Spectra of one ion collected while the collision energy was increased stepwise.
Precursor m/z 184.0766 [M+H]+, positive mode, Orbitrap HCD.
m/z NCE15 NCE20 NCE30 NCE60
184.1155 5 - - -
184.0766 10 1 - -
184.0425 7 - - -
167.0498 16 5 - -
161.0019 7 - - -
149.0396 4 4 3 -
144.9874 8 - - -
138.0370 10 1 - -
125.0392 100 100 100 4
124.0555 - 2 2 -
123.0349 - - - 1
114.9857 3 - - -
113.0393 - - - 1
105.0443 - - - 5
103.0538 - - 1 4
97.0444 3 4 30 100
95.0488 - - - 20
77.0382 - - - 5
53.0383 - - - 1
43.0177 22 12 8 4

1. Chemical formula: C9H10FNO2
2. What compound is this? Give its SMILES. c1ccc(C(N)CC(=O)O)cc1F
